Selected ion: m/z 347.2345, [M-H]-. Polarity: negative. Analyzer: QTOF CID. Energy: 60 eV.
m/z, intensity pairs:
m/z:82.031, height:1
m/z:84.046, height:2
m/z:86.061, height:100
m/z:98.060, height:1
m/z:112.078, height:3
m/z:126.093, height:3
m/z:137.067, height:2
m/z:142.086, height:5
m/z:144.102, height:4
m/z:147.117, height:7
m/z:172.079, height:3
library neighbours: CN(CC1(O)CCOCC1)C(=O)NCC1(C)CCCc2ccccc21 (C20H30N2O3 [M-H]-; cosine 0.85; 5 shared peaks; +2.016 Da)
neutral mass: 348.2413
candidate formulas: C20H32N2O3 (+1.4 ppm), C18H34F2N2S (+2.0 ppm), C15H33ClN6O (+3.8 ppm), C18H29FN6 (-5.7 ppm); 16 CHNOPSFCl formulas within 10 ppm
formula: C20H32N2O3
fragments: 147.117 C11H15-, 142.086 C7H12NO2-, 86.061 C4H8NO-
smiles: CCC(C)(C)c1ccc(CNC(=O)N(C)CC2(O)CCOCC2)cc1
